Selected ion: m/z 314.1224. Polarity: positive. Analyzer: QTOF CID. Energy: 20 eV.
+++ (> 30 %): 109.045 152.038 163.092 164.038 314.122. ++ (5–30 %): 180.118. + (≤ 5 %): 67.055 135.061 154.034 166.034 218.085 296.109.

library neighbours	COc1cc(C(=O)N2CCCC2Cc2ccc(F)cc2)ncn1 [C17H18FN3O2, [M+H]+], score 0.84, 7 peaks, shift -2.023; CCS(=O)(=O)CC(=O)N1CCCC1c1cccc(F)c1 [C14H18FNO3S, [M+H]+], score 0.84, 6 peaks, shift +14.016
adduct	[M+H]+
formula	C15H20FNO3S
fragments	180.118 C11H15FN+; 164.038 C5H10NO3S+; 163.092 C11H12F+; 152.038 C4H10NO3S+; 109.045 C7H6F+
smiles	CCS(=O)(=O)CC(=O)N1CCCC1Cc1ccc(F)cc1
